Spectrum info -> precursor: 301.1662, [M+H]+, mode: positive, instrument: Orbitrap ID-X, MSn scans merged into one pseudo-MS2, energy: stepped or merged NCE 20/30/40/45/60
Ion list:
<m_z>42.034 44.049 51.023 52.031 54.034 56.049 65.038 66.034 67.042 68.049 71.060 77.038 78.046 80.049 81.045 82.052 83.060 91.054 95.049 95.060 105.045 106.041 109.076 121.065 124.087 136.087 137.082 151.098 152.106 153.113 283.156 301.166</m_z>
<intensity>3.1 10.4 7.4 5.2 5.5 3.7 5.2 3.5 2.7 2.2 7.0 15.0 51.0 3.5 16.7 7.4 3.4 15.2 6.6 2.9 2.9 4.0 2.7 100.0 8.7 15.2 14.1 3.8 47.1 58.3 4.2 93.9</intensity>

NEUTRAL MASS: 300.1586
PRECURSOR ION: C16H21N4O2+
FRAGMENTS: 153.113 C7H13N4+, 152.106 C7H12N4+, 136.087 C7H10N3+, 121.065 C8H9O+, 91.054 C7H7+, 81.045 C4H5N2+, 78.046 C6H6+, 77.038 C6H5+
FORMULA: C16H20N4O2
RDBE: 9
GROUPS: amide, methoxy, benzene ring, pyrimidine
SMILES: COc1ccc(CC(=O)NCc2ccnc(N(C)C)n2)cc1
